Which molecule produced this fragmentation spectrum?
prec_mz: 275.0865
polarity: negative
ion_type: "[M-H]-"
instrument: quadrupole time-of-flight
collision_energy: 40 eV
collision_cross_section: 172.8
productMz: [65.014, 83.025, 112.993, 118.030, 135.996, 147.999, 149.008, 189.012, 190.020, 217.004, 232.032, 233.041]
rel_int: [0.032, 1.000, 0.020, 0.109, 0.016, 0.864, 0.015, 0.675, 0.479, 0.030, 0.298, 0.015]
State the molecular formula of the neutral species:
C14H16N2O2S
SMILES:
CCCOc1ccc(-c2csc(NC(C)=O)n2)cc1
